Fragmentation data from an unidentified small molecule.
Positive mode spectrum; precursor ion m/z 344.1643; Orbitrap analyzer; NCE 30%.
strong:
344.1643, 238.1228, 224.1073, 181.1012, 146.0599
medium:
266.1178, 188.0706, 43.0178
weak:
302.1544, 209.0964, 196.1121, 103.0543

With [M+H]+ as the ion type, we get M = 344.1643 - 1.0073 = 343.1570.
5 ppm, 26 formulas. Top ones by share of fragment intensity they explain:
C13H19F2N7O2 +0.6 ppm, 100%
C23H21NO2 -0.6 ppm, 100%
C16H18FN7O +3.9 ppm, 91%
C20H22FNO3 -3.9 ppm, 100%
Tie-break: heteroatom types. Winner C23H21NO2 (-0.6 ppm, RDBE 14); runner-up C13H19F2N7O2 needs more element kinds.
Explaining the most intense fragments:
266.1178 C17H16NO2+, loss of benzene (C6H6)
238.1228 C16H16NO+, loss of C7H6O
224.1073 C15H14NO+, loss of C8H8O
209.0964 C15H13O+, loss of C8H9NO
196.1121 C14H14N+, loss of C9H8O2
188.0706 C11H10NO2+, loss of C12H12
181.1012 C14H13+, loss of C9H9NO2
146.0599 C9H8NO+, loss of C14H14O
43.0178 C2H3O+, loss of C21H19NO
Substructure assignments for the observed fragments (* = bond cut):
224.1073 *NC(=O)C(C)(c1ccccc1)c1ccccc1
209.0964 *C(=O)C(C)(c1ccccc1)c1ccccc1
188.0706 *C(*)(C)C(=O)Nc1cccc(C(C)=O)c1
181.1012 *C(C)(c1ccccc1)c1ccccc1
Verdict: N-(3-acetylphenyl)-2,2-diphenylpropanamide, formula C23H21NO2, SMILES CC(=O)c1cccc(NC(=O)C(C)(c2ccccc2)c2ccccc2)c1.
